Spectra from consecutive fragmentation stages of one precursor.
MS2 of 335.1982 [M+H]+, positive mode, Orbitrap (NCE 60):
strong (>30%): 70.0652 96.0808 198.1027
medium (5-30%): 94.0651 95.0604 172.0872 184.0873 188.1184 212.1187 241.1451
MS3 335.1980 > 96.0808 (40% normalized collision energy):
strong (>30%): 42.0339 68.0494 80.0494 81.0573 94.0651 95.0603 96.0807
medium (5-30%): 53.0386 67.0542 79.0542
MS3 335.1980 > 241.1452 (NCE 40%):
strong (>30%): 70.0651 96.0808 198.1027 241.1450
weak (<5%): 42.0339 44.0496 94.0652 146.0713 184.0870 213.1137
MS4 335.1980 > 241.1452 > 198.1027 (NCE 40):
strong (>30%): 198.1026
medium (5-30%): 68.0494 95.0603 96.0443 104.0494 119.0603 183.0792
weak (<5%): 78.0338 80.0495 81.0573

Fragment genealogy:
C19H23N6+ -(C13H13N5)-> C6H10N+
C19H23N6+ -(C5H6N2)-> C14H17N4+ -(C2H5N)-> C12H12N3+
Proposed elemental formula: C19H22N6. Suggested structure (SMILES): Cc1ccnc(CN2CCC(c3nc(-c4ccccc4)n[nH]3)CC2)n1.
